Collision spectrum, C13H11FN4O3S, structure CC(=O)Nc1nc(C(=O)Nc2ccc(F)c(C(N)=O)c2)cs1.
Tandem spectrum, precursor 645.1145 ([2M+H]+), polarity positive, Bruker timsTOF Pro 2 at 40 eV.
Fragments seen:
m_z = [126.9962,138.0354,169.0073,281.0505,306.0342]
rel = [5,12,100,14,24]
Collision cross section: 232.8
